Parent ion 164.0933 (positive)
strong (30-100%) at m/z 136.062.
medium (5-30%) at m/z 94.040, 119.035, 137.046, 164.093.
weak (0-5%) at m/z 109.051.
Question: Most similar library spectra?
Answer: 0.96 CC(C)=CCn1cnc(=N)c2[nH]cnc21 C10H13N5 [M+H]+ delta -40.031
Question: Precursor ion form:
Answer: [M+H]+
Question: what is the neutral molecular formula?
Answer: C7H9N5
Question: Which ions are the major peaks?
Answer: 136.062 C5H6N5+; 119.035 C5H3N4+
Question: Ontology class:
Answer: Purines and purine derivatives
Question: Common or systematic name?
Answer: 9-Ethyladenine
Question: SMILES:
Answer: CCn1cnc2c(N)ncnc21
Question: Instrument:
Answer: Orbitrap ID-X
Question: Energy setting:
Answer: NCE 45
